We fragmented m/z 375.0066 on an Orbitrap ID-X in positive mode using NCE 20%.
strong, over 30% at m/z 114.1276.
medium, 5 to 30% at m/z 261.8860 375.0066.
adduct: [M+H]+
formula: C14H20Br2N2
smiles: CN(Cc1cc(Br)cc(Br)c1N)C1CCCCC1
name: bromhexine
